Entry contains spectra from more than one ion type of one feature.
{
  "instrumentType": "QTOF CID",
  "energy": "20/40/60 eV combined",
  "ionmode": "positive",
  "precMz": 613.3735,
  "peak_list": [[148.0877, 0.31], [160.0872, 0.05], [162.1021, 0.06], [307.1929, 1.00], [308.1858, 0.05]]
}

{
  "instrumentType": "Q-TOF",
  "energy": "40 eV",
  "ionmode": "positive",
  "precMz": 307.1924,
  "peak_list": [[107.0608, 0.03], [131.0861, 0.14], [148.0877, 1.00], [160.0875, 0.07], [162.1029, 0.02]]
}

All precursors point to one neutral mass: 306.1831 from 613.3735 as [2M+H]+; 306.1851 from 307.1924 as [M+H]+.
What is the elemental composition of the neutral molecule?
C19H22N4
For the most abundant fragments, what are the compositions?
from the [2M+H]+ precursor, 307.1929 C19H23N4+; 162.1021 C9H12N3+; 160.0872 C9H10N3+; 148.0877 C8H10N3+
Proposed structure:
Cc1cc(C)n2c(CNC3CCc4c(C)cccc43)cnc2n1
